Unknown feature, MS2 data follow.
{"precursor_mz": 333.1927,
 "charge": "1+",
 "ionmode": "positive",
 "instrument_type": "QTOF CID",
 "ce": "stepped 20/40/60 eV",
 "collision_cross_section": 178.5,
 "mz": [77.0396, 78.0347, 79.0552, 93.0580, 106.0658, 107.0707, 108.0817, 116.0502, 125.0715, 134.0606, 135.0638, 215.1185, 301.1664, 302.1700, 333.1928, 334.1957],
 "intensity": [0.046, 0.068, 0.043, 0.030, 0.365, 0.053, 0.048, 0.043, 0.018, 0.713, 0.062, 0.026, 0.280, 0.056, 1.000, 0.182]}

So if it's [M+H]+, the molecule itself is 333.1927 - 1.0073 = 332.1854 Da.
Formula: C17H24N4O3, +1.8 ppm, RDBE 8 (one of 26 candidates at 10 ppm).
Working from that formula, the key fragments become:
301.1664 C16H21N4O2+, loss of methanol (CH4O)
134.0606 C8H8NO+, loss of C9H17N3O2
108.0817 C7H10N+, loss of C10H15N3O3
106.0658 C7H8N+, loss of C10H17N3O3
78.0347 C5H4N+, loss of C12H21N3O3
Fragment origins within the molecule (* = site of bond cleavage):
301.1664 *CCN1C(=O)NC2CN(C(=O)c3ccncc3CC)CCC21
134.0606 *C(=O)c1ccncc1CC
108.0817 *c1ccncc1CC
106.0658 *c1ccncc1CC
Everything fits CCc1cnccc1C(=O)N1CCC2C(C1)NC(=O)N2CCOC, a C17H24N4O3 molecule.
Be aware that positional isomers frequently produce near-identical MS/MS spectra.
